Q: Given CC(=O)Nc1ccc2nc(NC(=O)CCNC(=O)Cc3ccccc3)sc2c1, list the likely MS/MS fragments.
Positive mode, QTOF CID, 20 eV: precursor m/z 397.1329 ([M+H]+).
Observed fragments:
208.0543 (100), 190.0867 (42), 397.1334 (42), 262.0649 (14), 210.0507 (6), 148.0762 (5)
Collision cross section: 201.7
